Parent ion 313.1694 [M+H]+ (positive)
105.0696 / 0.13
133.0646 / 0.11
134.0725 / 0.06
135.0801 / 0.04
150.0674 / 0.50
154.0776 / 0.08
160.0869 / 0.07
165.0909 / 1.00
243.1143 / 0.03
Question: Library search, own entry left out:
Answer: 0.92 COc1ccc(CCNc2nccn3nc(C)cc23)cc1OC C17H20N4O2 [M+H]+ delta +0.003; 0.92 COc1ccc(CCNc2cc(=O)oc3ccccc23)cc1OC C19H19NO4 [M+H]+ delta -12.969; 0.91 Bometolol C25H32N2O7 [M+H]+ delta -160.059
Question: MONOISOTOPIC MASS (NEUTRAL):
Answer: 312.1620
Question: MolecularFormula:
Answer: C14H24N4O2S
Question: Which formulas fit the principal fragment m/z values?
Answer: 160.0869 C9H10N3+
Question: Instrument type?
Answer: Orbitrap ID-X
Question: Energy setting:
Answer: NCE 45
